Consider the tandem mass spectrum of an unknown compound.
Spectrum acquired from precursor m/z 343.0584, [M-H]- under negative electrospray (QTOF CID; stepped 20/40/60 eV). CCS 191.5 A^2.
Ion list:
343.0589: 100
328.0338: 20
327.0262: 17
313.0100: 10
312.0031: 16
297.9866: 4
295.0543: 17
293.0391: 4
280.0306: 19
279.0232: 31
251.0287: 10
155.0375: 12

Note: [M-H]- assumed; M = 343.0584 + 1.0073 = 344.0657 Da.
Even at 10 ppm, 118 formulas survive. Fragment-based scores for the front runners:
C12H19F2O5PS -0.6 ppm, 98%
C17H16N2O2S2 +1.0 ppm, 100%
C13H19ClF2O4S -1.1 ppm, 98%
C15H18FO4PS +2.7 ppm, 100%
Fragment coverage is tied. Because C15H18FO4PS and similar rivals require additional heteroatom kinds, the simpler C17H16N2O2S2 is chosen (+1.0 ppm; RDBE 11).
The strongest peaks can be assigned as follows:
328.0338 C16H12N2O2S2-, loss of a methyl radical (CH3)
327.0262 C16H11N2O2S2-, loss of CH4
313.0100 C15H9N2O2S2-, loss of C2H6
312.0031 C15H8N2O2S2-, loss of C2H7
295.0543 C16H11N2O2S-, loss of methanethiol (CH4S)
280.0306 C15H8N2O2S-, loss of C2H7S
279.0232 C15H7N2O2S-, loss of C2H8S
251.0287 C14H7N2OS-, loss of C3H8OS
Suggested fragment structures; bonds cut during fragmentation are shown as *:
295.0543 *c1cc(C=C(C)c2nc3sccc3c(=O)[nH]2)ccc1OC
Compound: 2-{1-[4-methoxy-3-(methylsulfanyl)phenyl]prop-1-en-2-yl}-3H,4H-thieno[2,3-d]pyrimidin-4-one. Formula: C17H16N2O2S2. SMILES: O=c1[nH]c(C(C)=Cc2ccc(OC)c(SC)c2)nc2sccc12.
